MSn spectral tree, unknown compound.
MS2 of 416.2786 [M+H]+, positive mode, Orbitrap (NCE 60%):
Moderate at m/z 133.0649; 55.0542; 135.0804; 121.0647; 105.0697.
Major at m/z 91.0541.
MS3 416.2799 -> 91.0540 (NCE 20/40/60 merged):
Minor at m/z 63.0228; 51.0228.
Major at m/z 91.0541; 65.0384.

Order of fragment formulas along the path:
C25H38NO4+ -(C18H31NO4)-> C7H7+
Give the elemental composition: C25H37NO4
How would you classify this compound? Benzenoids > Benzene and substituted derivatives > Benzyl alcohols
Structural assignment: OCc1cc(C(O)CNCCCCCCOCCCCc2ccccc2)ccc1O
What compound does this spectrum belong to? salmeterol
